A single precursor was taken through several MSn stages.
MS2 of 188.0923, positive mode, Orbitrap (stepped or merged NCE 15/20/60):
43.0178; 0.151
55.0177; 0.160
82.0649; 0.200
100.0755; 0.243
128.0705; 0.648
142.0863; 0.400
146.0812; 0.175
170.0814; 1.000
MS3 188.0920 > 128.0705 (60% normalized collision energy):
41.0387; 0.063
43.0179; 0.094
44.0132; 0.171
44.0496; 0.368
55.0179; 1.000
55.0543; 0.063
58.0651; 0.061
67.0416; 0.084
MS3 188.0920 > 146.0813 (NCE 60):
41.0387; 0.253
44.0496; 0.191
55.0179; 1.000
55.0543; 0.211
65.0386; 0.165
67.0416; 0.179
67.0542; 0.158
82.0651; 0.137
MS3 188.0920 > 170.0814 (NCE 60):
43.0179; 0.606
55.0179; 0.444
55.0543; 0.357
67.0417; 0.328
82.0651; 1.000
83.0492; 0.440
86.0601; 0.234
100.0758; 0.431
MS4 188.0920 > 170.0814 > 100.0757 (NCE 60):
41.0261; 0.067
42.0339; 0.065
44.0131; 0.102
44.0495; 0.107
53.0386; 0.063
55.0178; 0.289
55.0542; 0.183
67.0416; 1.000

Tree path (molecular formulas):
C8H14NO4+ -(C2H4O2)-> C6H10NO2+
C8H14NO4+ -(C2H2O)-> C6H12NO3+
C8H14NO4+ -(H2O)-> C8H12NO3+ -(C3H2O2)-> C5H10NO+
{"adduct": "[M+H]+", "formula": "C8H13NO4", "name": "Alaremycin 2", "smiles": "CC(=O)NC(C)C(=O)CCC(=O)O"}
